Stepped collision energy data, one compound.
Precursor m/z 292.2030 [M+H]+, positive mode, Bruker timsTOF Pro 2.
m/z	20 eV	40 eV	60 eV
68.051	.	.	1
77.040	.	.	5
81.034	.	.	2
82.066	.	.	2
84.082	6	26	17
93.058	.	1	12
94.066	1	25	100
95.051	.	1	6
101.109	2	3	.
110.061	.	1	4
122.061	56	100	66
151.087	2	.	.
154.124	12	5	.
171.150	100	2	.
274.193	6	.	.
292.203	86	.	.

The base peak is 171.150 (C9H19N2O+) when the collision energy is low and 94.066 (C6H8N+) when it is high.
Question: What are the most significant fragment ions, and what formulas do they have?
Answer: 171.150 C9H19N2O+, 154.124 C9H16NO+, 122.061 C7H8NO+, 94.066 C6H8N+, 93.058 C6H7N+, 84.082 C5H10N+
Question: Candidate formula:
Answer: C16H25N3O2
Question: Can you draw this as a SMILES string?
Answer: Cc1ccc(O)c(CNC2CCN(C(=O)C(C)C)CC2)n1
